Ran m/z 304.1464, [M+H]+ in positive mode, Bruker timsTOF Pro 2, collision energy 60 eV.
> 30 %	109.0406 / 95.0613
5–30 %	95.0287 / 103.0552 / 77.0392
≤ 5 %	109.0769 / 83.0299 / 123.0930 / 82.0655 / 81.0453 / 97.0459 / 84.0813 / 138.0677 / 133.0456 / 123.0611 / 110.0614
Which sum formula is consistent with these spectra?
C16H18FN3O2
Propose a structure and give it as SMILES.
Cn1nccc1C(=O)N1CCCC1COc1ccc(F)cc1
Known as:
5-{2-[(4-fluorophenoxy)methyl]pyrrolidine-1-carbonyl}-1-methyl-1H-pyrazole
